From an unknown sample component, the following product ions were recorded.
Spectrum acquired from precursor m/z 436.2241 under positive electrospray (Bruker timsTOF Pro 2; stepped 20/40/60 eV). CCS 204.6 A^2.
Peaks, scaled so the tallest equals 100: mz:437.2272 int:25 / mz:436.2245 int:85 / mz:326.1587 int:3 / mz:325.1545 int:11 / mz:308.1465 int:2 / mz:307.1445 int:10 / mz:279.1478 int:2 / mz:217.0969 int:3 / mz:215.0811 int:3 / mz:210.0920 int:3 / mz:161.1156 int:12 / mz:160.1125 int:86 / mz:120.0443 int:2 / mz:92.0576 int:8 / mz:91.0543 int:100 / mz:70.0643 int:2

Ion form [M+H]+; neutral M computed as 436.2241 - 1.0073 = 435.2168.
The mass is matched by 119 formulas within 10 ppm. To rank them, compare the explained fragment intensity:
C18H29N9O2S +0.8 ppm, 90%
C25H29N3O4 +2.3 ppm, 90%
C23H26FN7O -3.4 ppm, 90%
C15H27F2N9O4 +3.3 ppm, 89%
Fragment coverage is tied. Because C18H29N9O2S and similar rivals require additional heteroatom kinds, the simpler C25H29N3O4 is chosen (+2.3 ppm; RDBE 13).
Reading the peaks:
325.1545 C19H21N2O3+, loss of C6H9NO
307.1445 C19H19N2O2+, loss of C6H11NO2
160.1125 C11H14N+, loss of C14H16N2O4
91.0543 C7H7+, loss of C18H23N3O4; benzyl/tropylium
Fragment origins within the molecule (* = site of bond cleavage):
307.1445 *C(=O)c1cccc(NC(=O)C2CCCN2Cc2ccccc2)c1
160.1125 *C1CCCN1Cc1ccccc1
91.0543 *Cc1ccccc1
ID: O=C(Nc1cccc(C(=O)N2CCCCC2C(=O)O)c1)C1CCCN1Cc1ccccc1  FORMULA: C25H29N3O4
FYI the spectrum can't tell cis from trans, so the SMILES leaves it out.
